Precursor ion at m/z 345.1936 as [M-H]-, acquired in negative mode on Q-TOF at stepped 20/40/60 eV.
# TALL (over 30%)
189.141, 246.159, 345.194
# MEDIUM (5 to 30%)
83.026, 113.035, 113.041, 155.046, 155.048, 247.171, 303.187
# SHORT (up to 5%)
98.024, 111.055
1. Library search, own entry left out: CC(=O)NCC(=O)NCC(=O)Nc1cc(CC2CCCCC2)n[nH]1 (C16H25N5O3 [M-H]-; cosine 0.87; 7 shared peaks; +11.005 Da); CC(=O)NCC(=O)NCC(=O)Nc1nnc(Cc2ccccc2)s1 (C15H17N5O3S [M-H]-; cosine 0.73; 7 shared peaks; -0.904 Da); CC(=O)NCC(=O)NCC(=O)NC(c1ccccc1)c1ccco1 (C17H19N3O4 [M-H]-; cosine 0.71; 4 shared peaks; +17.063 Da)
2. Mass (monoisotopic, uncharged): 346.2005
3. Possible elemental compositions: C11H26N10OS (-0.9 ppm), C18H26N4O3 (+1.1 ppm), C15H30ClF3N2O (+2.9 ppm), C17H30O7 (+5.0 ppm), C16H23FN8 (-6.1 ppm); 27 CHNOPSFCl formulas within 10 ppm
4. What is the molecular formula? C18H26N4O3
5. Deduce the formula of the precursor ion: C18H25N4O3-
6. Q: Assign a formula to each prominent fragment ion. 246.159 C14H20N3O-; 189.141 C12H17N2-; 155.046 C6H7N2O3-
7. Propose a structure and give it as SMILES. CC(=O)NCC(=O)NCC(=O)Nc1cccc(N2CCCCCC2)c1
